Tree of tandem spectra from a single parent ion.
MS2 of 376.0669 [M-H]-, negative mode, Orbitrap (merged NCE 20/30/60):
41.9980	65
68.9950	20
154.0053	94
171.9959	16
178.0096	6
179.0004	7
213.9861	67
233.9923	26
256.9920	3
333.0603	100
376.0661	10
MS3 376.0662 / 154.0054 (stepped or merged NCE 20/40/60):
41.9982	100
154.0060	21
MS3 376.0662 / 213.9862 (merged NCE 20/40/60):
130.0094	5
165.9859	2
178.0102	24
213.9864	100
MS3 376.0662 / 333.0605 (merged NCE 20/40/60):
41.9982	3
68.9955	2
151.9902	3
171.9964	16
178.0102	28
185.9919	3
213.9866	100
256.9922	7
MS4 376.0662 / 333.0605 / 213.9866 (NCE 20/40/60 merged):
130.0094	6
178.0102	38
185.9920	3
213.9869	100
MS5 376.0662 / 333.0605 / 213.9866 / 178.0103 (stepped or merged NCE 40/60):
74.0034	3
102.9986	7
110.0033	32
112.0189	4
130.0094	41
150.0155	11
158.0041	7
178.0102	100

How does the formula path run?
C15H14ClF3N3O3-, minus CHNO gives C14H13ClF3N2O2-
1. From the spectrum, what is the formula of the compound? C15H15ClF3N3O3
2. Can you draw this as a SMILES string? CCCCN1C(=O)NC(NC(=O)c2cccc(Cl)c2)(C(F)(F)F)C1=O
